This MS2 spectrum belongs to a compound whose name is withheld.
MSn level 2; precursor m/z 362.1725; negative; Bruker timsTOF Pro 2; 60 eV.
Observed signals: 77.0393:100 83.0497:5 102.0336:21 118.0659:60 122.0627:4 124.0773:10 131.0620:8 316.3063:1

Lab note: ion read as [M+HCOO]-, so M = 362.1725 - 44.9982 = 317.1743 Da.
Taking C17H23N3O3 from the 22 candidates at 10 ppm (+1.1 ppm error, RDBE 8).
Fragment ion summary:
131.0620 C8H7N2-, loss of C10H17NO5
124.0773 C7H10NO-, loss of C11H14N2O4
122.0627 C7H8NO-, loss of C11H16N2O4
118.0659 C8H8N-, loss of C10H16N2O5
102.0336 C7H4N-, loss of C11H20N2O5
77.0393 C6H5-, loss of C12H19N3O5
Cleaved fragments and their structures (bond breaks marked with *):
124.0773 *C(C)c1c(C)noc1C
122.0627 *C(C)c1c(C)noc1C
118.0659 *CC(N*)c1ccccc1
102.0336 *NC(*)c1ccccc1
Pretty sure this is Cc1noc(C)c1C(C)CNC(=O)NC(CO)c1ccccc1 - formula checks out as C17H23N3O3.
